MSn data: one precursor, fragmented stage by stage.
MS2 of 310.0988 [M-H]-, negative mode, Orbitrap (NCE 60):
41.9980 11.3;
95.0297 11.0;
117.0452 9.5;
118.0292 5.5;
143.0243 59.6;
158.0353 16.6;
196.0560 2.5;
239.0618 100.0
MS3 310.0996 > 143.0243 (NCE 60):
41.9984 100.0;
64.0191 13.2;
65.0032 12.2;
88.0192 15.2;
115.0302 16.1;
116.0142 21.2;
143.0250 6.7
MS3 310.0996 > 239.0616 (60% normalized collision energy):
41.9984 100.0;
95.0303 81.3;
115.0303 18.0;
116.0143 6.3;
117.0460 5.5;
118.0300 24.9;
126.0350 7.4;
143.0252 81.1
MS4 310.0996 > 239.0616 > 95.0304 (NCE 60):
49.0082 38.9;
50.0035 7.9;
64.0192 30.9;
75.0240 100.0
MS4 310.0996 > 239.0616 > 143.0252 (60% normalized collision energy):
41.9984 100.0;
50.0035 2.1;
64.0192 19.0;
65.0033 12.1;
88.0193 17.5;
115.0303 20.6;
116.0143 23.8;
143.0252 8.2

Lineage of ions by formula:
C17H13FN3O2- -(C9H10FNO)-> C8H3N2O-
formula	C17H14FN3O2
smiles	CCc1nnc(-c2ccc(NC(=O)c3ccc(F)cc3)cc2)o1
